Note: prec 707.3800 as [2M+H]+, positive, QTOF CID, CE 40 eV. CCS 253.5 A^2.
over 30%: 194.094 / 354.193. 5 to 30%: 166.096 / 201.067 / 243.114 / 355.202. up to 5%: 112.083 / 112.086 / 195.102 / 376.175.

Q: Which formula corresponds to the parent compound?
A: C19H23N5O2
Q: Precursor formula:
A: C38H47N10O4+
Q: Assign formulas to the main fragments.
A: 354.193 C19H24N5O2+, 243.114 C14H15N2O2+, 201.067 C11H9N2O2+, 166.096 C8H12N3O+
Q: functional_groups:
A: amide, benzene ring, pyrazole
Q: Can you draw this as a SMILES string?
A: N(C(=O)CCc1nc(-c2ccc(C(C)C)cc2)no1)c1cc(CC)n[nH]1
